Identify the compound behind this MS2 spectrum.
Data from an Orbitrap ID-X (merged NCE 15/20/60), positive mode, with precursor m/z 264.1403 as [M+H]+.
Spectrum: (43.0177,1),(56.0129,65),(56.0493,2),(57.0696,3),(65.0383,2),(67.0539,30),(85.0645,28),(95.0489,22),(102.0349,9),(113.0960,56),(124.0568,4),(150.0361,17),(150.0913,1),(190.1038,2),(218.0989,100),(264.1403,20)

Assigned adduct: [M+H]+. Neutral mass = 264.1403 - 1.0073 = 263.1330 Da.
Neutral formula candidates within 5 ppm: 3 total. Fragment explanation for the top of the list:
C8H18FN7S +0.7 ppm, 40%
C12H19F2NO3 -1.1 ppm, 100%
C15H18FNO2 +3.3 ppm, 64%
Second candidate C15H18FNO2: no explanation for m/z 150.0361. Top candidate C12H19F2NO3: C5H6F2NO2+.
C12H19F2NO3 is favoured by the fragmentation data (-1.1 ppm; RDBE 3).
Reading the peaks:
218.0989 C10H14F2NO2+, loss of ethanol (C2H6O)
113.0960 C7H13O+, loss of C5H7F2NO2
85.0645 C5H9O+, loss of C7H11F2NO2
67.0539 C5H7+, loss of C7H13F2NO3
56.0129 C2H2NO+, loss of C10H18F2O2
Bond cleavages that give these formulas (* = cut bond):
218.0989 *C1(C(=O)N2CC(OC(F)F)C2)CCCC1
113.0960 *C1(OCC)CCCC1
85.0645 *OC1(*)CCCC1
67.0539 *C1(*)CCCC1
In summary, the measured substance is CCOC1(C(=O)N2CC(OC(F)F)C2)CCCC1, of composition C12H19F2NO3.
